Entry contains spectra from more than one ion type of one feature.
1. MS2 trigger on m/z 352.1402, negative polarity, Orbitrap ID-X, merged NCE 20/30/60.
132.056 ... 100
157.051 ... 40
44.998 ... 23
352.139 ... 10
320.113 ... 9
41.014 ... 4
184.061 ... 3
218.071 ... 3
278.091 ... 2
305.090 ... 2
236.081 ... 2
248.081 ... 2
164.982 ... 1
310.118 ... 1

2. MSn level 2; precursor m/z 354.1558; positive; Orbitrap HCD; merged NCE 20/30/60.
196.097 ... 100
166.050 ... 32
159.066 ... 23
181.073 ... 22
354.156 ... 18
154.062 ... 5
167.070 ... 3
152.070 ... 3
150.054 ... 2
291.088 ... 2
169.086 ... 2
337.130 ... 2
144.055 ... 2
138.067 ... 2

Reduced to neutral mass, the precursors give 353.1475 from 352.1402 as [M-H]-, 353.1485 from 354.1558 as [M+H]+.
Formula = C18H19N5O3
Fragments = from the [M-H]- precursor, 320.113 C17H14N5O2-; 157.051 C8H5N4-; 132.056 C7H6N3-; 41.014 CHN2-
Smiles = O(C)c1cc(C2N=C(N)Nc3nc4ccccc4n32)c(OC)cc1OC
